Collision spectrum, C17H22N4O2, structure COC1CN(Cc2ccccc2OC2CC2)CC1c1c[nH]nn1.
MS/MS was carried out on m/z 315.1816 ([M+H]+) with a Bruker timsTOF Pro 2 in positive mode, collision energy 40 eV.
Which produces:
S (above 30% of base peak): [91.0543 [C7H7+] 107.0493 [C7H7O+]]
M (5-30%): [77.0386 [C6H5+] 93.0700 [C7H9+] 117.0699 [C9H9+] 119.0861 [C9H11+] 121.0652 [C8H9O+] 128.0620 [C10H8+] 129.0700 [C10H9+] 132.0575 [C7H6N3+] 147.0809 [C10H11O+]]
W (below 5%): [119.0493 [C8H7O+]]
CCS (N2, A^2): 171.2
